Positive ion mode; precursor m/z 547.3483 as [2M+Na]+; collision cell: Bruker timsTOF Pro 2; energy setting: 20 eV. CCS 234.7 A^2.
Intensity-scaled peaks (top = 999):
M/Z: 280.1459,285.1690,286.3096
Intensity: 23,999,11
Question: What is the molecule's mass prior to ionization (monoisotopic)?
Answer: 262.1794
Question: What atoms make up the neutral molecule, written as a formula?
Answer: C14H22N4O
Question: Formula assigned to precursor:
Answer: C28H44N8NaO2+
Question: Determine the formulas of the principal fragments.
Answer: 285.1690 C14H22N4NaO+
